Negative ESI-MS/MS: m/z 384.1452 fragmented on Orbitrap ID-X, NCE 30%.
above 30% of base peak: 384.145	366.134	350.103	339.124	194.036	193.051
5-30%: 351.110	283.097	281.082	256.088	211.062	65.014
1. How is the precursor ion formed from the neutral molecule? [M-H]-
2. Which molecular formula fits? C22H19N5O2
3. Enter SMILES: Cc1ccc(C(=O)NC2CC2)cc1-n1ncc(C(=O)c2cccc(C#N)c2)c1N
4. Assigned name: Acumapimod
